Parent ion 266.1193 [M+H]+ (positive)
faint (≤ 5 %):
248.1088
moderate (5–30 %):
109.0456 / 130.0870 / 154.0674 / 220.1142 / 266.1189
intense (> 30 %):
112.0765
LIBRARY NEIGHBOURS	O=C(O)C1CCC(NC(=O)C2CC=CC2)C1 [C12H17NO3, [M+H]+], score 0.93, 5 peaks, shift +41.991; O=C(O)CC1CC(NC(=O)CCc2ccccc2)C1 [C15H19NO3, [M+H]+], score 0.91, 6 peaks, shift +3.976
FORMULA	C14H16FNO3
DIAGNOSTIC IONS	109.0456 = fluorobenzyl
SMILES	c1ccc(CC(=O)NC2CCC(C(=O)O)C2)c(F)c1
INSTRUMENT	Bruker timsTOF Pro 2
COLLISION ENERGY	20 eV
CCS	156.9
